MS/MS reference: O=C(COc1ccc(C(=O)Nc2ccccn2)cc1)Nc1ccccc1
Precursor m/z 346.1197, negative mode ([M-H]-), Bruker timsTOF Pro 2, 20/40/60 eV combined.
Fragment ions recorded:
93.035;91 [C6H5O-]
93.046;32 [C5H5N2-]
168.082;17
211.051;4 [C12H7N2O2-]
213.067;100 [C12H9N2O2-]
288.115;23
346.121;19 [C20H16N3O3-]
